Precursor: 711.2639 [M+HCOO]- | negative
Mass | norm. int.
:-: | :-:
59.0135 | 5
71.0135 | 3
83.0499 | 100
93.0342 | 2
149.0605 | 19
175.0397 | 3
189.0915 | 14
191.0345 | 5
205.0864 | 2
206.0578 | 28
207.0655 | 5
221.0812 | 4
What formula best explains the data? C36H42O12. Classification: Linear diarylheptanoids. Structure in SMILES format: COc1ccc(C=CC(=O)OCC2OC(OC(CCc3ccc(O)cc3)CC(=O)CCc3ccc(O)cc3)C(O)C(O)C2O)cc1OC. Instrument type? Orbitrap ID-X. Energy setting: NCE 60%.
